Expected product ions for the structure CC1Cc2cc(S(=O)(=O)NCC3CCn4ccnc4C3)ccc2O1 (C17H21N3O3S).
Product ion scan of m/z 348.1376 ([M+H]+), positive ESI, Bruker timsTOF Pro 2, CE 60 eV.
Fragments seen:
77.039 17
79.055 21
81.046 4
83.061 8
103.055 15
105.070 15
106.053 5
107.056 9
118.042 3
119.061 5
121.077 100
133.065 31
135.092 5
149.060 22
161.072 3
181.032 3
Ion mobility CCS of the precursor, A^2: 182.5
